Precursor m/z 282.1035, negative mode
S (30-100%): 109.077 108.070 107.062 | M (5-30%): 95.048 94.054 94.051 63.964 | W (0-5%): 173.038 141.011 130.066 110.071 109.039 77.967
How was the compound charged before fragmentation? [M-H]-. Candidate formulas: C12H23Cl2NO2 (+0.7 ppm), C11H17N5O2S (+1.7 ppm), C13H15F2N3O2 (-8.7 ppm); 20 CHNOPSFCl formulas within 10 ppm. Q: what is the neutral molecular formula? C11H17N5O2S. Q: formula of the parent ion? C11H16N5O2S-. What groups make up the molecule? sulfonamide, pyrazole. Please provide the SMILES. Cc1cc(NS(=O)(=O)c2c(C)nn(C)c2C)n(C)n1. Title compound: N-(1,3-dimethyl-1H-pyrazol-5-yl)-1,3,5-trimethyl-1H-pyrazole-4-sulfonamide. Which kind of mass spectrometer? Bruker timsTOF Pro 2. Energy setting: 60 eV. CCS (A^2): 164.1.
